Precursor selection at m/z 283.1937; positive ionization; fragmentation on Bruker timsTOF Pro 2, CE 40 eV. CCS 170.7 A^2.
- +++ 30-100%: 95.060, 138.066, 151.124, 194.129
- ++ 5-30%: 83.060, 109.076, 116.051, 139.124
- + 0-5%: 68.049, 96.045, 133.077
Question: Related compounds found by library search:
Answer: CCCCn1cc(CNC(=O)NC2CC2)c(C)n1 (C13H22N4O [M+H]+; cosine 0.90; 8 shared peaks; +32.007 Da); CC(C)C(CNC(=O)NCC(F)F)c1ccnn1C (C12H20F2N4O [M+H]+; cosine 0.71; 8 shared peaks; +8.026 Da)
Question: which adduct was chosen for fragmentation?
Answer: [M+H]+
Question: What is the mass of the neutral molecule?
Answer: 282.1856
Question: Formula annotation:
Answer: C14H23FN4O
Question: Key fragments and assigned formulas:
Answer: 194.129 C10H16N3O+, 138.066 C6H8N3O+, 95.060 C5H7N2+
Question: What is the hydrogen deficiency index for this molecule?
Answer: 5
Question: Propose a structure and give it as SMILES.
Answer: CCCCn1cc(CNC(=O)N2CCC(F)C2)c(C)n1
